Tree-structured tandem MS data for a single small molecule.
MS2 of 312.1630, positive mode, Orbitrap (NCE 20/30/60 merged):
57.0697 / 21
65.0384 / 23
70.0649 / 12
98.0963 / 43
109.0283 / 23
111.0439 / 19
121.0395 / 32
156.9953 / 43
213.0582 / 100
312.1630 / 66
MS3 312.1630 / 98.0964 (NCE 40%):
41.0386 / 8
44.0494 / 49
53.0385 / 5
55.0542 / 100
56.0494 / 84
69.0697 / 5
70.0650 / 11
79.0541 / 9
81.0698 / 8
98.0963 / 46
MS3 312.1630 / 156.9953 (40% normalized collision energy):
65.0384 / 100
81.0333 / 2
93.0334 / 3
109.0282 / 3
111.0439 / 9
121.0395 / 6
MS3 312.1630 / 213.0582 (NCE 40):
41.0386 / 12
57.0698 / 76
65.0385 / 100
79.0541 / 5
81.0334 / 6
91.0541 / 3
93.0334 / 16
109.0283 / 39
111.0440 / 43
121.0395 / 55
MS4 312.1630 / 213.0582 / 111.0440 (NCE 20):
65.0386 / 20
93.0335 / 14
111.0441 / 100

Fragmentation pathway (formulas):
C16H26NO3S+, minus C10H14O3S gives C6H12N+
C16H26NO3S+, minus C10H21N gives C6H5O3S+
C16H26NO3S+, minus C6H13N gives C10H13O3S+
1. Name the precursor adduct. [M+H]+
2. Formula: C16H25NO3S
3. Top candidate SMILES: CCCCOc1ccc(S(=O)(=O)N2CCCCCC2)cc1
